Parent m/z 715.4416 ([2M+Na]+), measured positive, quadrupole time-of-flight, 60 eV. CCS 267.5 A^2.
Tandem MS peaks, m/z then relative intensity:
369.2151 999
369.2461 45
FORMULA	C20H30N2O3
RDBE	7
